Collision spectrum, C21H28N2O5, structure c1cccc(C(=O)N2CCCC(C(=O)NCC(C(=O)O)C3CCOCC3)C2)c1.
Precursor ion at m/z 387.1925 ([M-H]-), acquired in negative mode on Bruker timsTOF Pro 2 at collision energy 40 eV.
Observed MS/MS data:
98.0609(8) (C5H8NO-) / 120.0450(9) (C7H6NO-) / 143.0704(3) (C7H11O3-) / 172.0985(13) (C8H14NO3-) / 188.1081(74) (C12H14NO-) / 201.1026(11) (C12H13N2O-) / 231.1144(100) (C13H15N2O2-) / 387.1930(9) (C21H27N2O5-)
CCS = 192.9
